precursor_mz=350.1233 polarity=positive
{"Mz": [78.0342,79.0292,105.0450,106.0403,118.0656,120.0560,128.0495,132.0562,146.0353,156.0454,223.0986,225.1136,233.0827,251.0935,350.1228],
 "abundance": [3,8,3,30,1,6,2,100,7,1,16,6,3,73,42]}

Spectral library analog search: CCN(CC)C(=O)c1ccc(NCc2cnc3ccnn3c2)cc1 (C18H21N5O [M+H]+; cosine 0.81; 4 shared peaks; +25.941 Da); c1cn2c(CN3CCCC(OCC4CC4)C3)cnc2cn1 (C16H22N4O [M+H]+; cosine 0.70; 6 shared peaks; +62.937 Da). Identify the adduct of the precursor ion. [M+H]+. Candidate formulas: C16H14F3N5O (+2.8 ppm), C16H17F2N5S (-3.6 ppm), C15H24FNO3S2 (-6.1 ppm); 77 CHNOPSFCl formulas within 10 ppm. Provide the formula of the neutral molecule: C16H14F3N5O. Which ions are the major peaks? 251.0935 C14H11N4O+; 233.0827 C14H9N4+; 225.1136 C13H13N4+; 132.0562 C7H6N3+; 120.0560 C6H6N3+. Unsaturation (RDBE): 11. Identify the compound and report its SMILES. O=C(NCC(F)(F)F)c1ccccc1NCc1cn2cccnc2n1. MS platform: Bruker timsTOF Pro 2. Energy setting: stepped 20/40/60 eV. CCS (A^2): 176.2.
